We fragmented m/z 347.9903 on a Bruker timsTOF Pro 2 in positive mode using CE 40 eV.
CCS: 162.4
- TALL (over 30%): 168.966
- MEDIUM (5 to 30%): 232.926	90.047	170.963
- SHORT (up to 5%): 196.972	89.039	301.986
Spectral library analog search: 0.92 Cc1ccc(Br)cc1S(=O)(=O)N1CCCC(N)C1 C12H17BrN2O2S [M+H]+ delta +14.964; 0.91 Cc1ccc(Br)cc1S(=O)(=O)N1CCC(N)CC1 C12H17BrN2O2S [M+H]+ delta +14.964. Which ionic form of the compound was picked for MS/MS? [M+H]+. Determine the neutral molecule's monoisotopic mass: 346.9827. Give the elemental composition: C12H14BrNO4S. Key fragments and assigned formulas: 301.986 C11H13BrNO2S+, 232.926 C7H6BrO2S+, 168.966 C7H6Br+, 90.047 C7H6+, 89.039 C7H5+. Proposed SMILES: Cc1ccc(Br)cc1S(=O)(=O)N1CCCC1C(=O)O.
